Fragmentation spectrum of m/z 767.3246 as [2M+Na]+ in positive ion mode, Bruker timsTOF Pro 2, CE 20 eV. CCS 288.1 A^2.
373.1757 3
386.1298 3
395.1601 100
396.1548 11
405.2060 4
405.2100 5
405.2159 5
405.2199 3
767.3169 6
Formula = C20H24N2O5
Precursor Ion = C40H48N4NaO10+
